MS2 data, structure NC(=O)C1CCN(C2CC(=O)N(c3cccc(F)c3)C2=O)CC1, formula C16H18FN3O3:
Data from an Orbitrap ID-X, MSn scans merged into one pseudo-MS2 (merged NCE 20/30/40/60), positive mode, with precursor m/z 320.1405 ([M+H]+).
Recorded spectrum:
mz,intensity
82.0650,16
83.0728,9
93.0571,30
192.0455,10
221.0721,10
275.1192,17
303.1141,100
320.1407,38
